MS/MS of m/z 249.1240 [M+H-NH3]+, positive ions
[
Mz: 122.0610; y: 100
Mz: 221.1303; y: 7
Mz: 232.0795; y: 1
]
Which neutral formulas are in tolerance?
C10H20FN3O4 (-1.9 ppm), C13H19N3O3 (+2.4 ppm), C11H21F2N3S (+3.2 ppm); 10 CHNOPSFCl formulas within 10 ppm
Formula:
C13H19N3O3
Assign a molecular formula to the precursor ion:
C13H17N2O3+
Major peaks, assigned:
221.1303 C12H17N2O2+, 122.0610 C7H8NO+
Neutral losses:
CO (carbon monoxide) to 221.1303
Rings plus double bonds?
6
Predicted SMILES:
C1C(OC)CN(C(=O)c2ccc(C)n2C)C1C(N)=O
So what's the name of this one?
(2S,4S)-1-(1,5-dimethyl-1H-pyrrole-2-carbonyl)-4-methoxypyrrolidine-2-carboxamide
Instrument:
Bruker timsTOF Pro 2
CE:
20 eV
CCS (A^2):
158.6
